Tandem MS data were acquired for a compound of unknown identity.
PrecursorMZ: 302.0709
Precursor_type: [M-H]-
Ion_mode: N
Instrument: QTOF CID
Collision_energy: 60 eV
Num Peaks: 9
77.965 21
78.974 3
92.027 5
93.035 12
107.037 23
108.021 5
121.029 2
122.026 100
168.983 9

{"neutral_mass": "303.0777", "precursor_ion": "C12H16NO6S-", "formula": "C12H17NO6S", "groups": "carboxylic acid, methoxy, sulfonamide, benzene ring", "name": "3-(2,4-dimethoxybenzenesulfonamido)-2-methylpropanoic acid", "smiles": "COc1ccc(S(=O)(=O)NCC(C)C(=O)O)c(OC)c1"}
